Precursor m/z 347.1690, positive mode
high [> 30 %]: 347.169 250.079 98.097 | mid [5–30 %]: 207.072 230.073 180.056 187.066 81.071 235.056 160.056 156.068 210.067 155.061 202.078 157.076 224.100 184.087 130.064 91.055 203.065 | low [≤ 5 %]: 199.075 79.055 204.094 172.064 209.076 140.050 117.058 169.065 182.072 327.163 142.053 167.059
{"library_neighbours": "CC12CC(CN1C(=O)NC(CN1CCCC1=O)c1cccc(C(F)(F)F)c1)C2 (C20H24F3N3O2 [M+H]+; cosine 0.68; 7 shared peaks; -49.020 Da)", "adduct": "[M+H]+", "candidate_formulas": "C17H27FO4S (+0.9 ppm), C18H20F2N4O (+3.5 ppm), C14H25F3O6 (+4.0 ppm), C12H23ClN8O2 (-4.4 ppm), C18H28F2S2 (+4.8 ppm); 56 CHNOPSFCl formulas within 10 ppm", "formula": "C18H20F2N4O", "name": "rac-3-[(1R,5R)-bicyclo[3.1.0]hexan-1-yl]-1-[5-(difluoromethyl)-1-(2-methylphenyl)-1H-pyrazol-4-yl]urea", "smiles": "n1(-c2ccccc2C)ncc(NC(=O)NC23CCCC2C3)c1C(F)F", "instrument": "Bruker timsTOF Pro 2", "collision_energy": "20/40/60 eV combined", "ccs": "182.0"}
